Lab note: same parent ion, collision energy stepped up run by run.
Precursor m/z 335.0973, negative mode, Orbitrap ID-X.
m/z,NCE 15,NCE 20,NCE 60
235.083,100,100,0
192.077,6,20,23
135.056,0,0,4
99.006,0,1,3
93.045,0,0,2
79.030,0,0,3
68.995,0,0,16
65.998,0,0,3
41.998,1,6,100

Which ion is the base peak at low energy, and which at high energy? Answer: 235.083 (C10H11N4O3-) and 41.998 (CNO-), respectively.
ADDUCT: [M-H]-
FRAGMENTS: 235.083 C10H11N4O3-; 192.077 C9H10N3O2-; 68.995 CF3-; 41.998 CNO-
FORMULA: C12H15F3N4O4
SMILES: Cn1c(=O)cc(N2CCC(NC(=O)OCC(F)(F)F)C2)[nH]c1=O
